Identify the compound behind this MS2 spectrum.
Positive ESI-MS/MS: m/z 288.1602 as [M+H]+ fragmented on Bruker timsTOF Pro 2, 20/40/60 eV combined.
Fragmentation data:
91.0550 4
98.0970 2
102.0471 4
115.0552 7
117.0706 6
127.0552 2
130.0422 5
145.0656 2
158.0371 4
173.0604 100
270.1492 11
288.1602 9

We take [M+H]+, so the intact neutral weighs 288.1602 - 1.0073 = 287.1529 Da.
At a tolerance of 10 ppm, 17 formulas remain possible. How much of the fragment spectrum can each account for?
C8H23FN5O3P +2.3 ppm, 80%
C17H21NO3 +2.7 ppm, 93%
C7H19F2N7O3 +4.1 ppm, 83%
C12H22ClN5O +5.7 ppm, 85%
C10H18FN7O2 +8.1 ppm, 93%
Fragment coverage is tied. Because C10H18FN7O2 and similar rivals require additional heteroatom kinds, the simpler C17H21NO3 is chosen (+2.7 ppm; RDBE 8).
Fragments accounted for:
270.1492 C17H20NO2+, loss of water (H2O)
173.0604 C11H9O2+, loss of C6H13NO
158.0371 C10H6O2+, loss of C7H16NO
130.0422 C9H6O+, loss of C8H16NO2
117.0706 C9H9+, loss of C8H13NO3
115.0552 C9H7+, loss of C8H15NO3
102.0471 C8H6+, loss of C9H16NO3
Substructures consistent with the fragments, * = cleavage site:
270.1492 *C1CC(CN(C)C(=O)c2c(CC)oc3ccccc23)C1
173.0604 *C(=O)c1c(CC)oc2ccccc12
158.0371 *Cc1oc2ccccc2c1C(*)=O
130.0422 *Cc1oc2ccccc2c1*
On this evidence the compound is 2-ethyl-N-[(3-hydroxycyclobutyl)methyl]-N-methyl-1-benzofuran-3-carboxamide (C17H21NO3), SMILES CCc1oc2ccccc2c1C(=O)N(C)CC1CC(O)C1.
